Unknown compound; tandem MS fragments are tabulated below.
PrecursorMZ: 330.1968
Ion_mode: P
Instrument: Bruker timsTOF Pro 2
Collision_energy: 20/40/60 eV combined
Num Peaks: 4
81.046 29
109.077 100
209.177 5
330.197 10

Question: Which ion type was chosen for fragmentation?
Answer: [M+H]+
Question: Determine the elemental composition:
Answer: C14H27N5O2S
Question: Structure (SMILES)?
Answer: CCn1cc(CN2CCCN(S(=O)(=O)NC(C)C)CC2)cn1
